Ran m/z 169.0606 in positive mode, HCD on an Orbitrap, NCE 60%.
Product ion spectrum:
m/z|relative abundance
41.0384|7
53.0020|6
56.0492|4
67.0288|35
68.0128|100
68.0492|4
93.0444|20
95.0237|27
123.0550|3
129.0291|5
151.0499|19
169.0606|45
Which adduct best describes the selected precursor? [M+H]+. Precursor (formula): C7H9N2O3+. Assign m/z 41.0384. C3H5+. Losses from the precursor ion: H2O (water) to 151.0499, C3H6O2 (C3H6O2 (methyl acetate or propionic acid)) to 95.0237. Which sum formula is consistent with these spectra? C7H8N2O3. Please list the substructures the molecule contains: carboxylic acid; pyrazole. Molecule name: 6,7-dihydro-5H-pyrazolo[5,1-b][1,3]oxazine-2-carboxylic acid. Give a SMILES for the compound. O=C(O)c1cc2n(n1)CCCO2.
